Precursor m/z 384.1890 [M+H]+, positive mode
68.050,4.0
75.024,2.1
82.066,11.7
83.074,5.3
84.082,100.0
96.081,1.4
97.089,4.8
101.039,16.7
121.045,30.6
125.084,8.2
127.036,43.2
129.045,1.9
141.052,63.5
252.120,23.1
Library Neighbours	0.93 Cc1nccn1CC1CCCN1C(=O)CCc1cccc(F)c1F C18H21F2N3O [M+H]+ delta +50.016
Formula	C22H23F2N3O
Precursor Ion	C22H24F2N3O+
Rdbe	12
Groups	amide, benzene ring, pyrrolidine, imidazole, aryl fluoride
Smiles	Cc1nc2ccccc2n1CC1CCCN1C(=O)CCc1cc(F)ccc1F
Name	3-(2,5-difluorophenyl)-1-{2-[(2-methyl-1H-1,3-benzodiazol-1-yl)methyl]pyrrolidin-1-yl}propan-1-one
Instrument	Bruker timsTOF Pro 2
Collision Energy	60 eV
Ccs	177.8
